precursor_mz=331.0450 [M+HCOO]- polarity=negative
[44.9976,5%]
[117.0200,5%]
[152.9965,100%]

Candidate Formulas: C10H11ClN4O4 (-0.3 ppm), C16H11FO2S (+1.5 ppm), C11H14F4S2 (-1.8 ppm), C13H12F2O3S (-2.5 ppm); 26 CHNOPSFCl formulas within 5 ppm
Formula: C10H11ClN4O4
Class: Nucleosides, nucleotides, and analogues > Purine nucleosides
Smiles: OCC1OC(n2cnc3c(Cl)ncnc32)C(O)C1O
Name: 6-Chloropurine riboside
Instrument: Orbitrap ID-X
Collision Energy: NCE 60%
